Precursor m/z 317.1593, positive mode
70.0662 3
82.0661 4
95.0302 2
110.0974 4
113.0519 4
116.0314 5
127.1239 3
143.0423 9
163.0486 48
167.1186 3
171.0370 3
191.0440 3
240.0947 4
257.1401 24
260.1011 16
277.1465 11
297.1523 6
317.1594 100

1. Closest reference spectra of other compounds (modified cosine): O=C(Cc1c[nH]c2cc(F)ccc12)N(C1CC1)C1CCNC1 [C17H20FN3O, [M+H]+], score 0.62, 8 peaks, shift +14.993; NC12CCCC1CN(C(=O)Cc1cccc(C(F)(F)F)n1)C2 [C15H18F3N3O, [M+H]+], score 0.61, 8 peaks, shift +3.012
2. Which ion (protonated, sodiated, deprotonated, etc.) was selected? [M+H]+
3. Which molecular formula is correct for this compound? C14H19F3N4O
4. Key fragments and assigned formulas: 260.1011 C11H13F3N3O+, 257.1401 C14H17N4O+, 163.0486 C6H6F3N2+
5. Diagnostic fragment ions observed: 70.0662 = pyrrolinium (proline/pyrrolidine immonium)
6. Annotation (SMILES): Cc1cn(CC(=O)N(C2CC2)C2CCNC2)nc1C(F)(F)F
7. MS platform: Bruker timsTOF Pro 2
8. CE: 20/40/60 eV combined
9. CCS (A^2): 169.9
